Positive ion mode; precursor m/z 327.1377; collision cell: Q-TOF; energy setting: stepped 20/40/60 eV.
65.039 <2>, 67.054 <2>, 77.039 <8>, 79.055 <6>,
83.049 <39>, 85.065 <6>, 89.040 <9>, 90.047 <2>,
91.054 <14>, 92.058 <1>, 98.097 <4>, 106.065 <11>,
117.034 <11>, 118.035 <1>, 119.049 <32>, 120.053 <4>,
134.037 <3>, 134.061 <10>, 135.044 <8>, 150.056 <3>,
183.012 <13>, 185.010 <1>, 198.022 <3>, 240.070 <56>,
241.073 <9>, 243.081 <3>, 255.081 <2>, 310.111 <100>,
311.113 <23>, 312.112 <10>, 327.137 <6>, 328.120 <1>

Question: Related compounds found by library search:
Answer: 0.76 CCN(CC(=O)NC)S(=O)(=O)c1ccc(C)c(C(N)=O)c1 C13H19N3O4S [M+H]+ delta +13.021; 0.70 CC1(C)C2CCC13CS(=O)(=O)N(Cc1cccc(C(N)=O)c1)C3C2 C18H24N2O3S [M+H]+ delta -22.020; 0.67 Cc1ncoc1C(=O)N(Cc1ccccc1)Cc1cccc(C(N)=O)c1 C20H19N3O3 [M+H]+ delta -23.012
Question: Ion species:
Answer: [M+H]+
Question: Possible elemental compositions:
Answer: C15H22N2O4S (+1.2 ppm), C8H19F5N6S (-2.4 ppm), C19H14N6 (+7.4 ppm), C11H15F5N6 (+7.9 ppm); 53 CHNOPSFCl formulas within 10 ppm
Question: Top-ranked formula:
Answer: C15H22N2O4S
Question: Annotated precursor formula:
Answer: C15H23N2O4S+
Question: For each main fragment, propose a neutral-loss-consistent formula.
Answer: 310.111 C15H20NO4S+, 240.070 C11H14NO3S+, 83.049 C5H7O+
Question: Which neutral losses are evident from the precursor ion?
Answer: H3N (ammonia) to 310.111
Question: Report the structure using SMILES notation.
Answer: CCN(CC1CCOC1)S(=O)(=O)c1ccc(C)c(C(N)=O)c1
